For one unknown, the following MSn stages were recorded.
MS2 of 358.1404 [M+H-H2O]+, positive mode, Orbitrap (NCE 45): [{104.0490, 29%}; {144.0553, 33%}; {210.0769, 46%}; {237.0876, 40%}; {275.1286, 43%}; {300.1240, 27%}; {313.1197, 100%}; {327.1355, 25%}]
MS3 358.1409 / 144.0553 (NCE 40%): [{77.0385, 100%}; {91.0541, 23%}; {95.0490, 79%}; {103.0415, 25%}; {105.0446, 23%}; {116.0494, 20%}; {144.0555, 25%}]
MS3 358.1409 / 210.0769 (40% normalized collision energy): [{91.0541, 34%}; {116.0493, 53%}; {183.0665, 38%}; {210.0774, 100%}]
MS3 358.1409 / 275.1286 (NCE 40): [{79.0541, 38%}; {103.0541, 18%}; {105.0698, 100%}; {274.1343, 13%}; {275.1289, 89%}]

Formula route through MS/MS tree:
C19H16N7O+, minus C8H8N2O gives C11H8N5+
{"formula": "C19H17N7O2", "smiles": "Cc1ccc(Nc2nc3nonc3nc2NNC(=O)c2ccccc2)cc1C"}
